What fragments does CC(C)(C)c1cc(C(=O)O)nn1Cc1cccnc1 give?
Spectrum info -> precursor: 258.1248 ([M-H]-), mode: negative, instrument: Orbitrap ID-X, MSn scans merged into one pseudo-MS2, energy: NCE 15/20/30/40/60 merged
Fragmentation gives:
52.0190;2
65.0395;3
102.0348;10
129.0456;5
130.0660;2
131.0612;15
147.0561;7
155.0486;12
170.0972;6
182.0719;4
198.1031;100
199.1110;5
212.1187;46
214.1343;40
258.1238;8
